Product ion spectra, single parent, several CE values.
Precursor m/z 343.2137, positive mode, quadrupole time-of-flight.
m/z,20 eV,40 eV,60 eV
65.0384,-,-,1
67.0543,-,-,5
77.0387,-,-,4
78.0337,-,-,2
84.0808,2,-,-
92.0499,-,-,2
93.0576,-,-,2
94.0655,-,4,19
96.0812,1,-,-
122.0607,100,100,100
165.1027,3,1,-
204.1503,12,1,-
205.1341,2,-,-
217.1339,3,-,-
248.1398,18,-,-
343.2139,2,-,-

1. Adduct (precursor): [M+H]+
2. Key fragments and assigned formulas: 248.1398 C13H18N3O2+, 204.1503 C12H18N3+, 122.0607 C7H8NO+, 94.0655 C6H8N+
3. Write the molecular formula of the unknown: C19H26N4O2
4. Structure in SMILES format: Cc1ccc(C(=O)NCCN(C(=O)c2ccc(C)n2C)C2CC2)n1C
5. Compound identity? N-cyclopropyl-N-{2-[(1,5-dimethyl-1H-pyrrol-2-yl)formamido]ethyl}-1,5-dimethyl-1H-pyrrole-2-carboxamide
